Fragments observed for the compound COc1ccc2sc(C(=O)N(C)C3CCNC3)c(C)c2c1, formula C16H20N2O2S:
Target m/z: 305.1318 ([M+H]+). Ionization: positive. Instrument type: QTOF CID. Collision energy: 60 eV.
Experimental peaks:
90.048,2% 102.047,2%
133.065,2% 134.019,100%[C8H6S+]
162.013,37%[C9H6OS+] 177.038,27%[C10H9OS+]
205.033,13%[C11H9O2S+]
CCS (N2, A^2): 252.8
